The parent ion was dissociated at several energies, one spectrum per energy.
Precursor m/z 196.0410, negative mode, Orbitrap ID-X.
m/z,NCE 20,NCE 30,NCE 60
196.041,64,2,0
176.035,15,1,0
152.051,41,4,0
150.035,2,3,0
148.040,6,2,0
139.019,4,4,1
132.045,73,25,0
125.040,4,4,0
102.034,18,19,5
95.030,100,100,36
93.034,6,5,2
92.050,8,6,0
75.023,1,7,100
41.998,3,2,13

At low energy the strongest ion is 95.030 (C6H4F-), but at high energy 75.023 (C6H3-) outgrows it.
ADDUCT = [M-H]-
FRAGMENTS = 176.035 C9H6NO3-; 152.051 C8H7FNO-; 132.045 C8H6NO-; 102.034 C7H4N-; 95.030 C6H4F-; 75.023 C6H3-; 41.998 CNO-
FORMULA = C9H8FNO3
SMILES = O=C(O)CNC(=O)c1ccccc1F
